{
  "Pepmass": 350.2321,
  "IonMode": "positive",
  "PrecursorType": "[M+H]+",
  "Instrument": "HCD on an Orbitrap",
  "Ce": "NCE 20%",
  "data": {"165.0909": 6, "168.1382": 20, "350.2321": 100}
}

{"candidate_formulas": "C20H31NO4 (-1.4 ppm), C14H32N5O3P (+1.6 ppm), C13H28FN7O3 (+3.0 ppm), C13H31N7O2S (-3.4 ppm), C17H32FNO5 (-4.7 ppm); 9 CHNOPSFCl formulas within 5 ppm", "formula": "C20H31NO4", "fragments": "168.1382 C10H18NO+; 165.0909 C10H13O2+", "class": "Benzenoids > Phenols > Tyrosols and derivatives", "smiles": "COc1ccc(CCOC2CCCCC2N2CCC(O)C2)cc1OC", "name": "Vernakalant"}
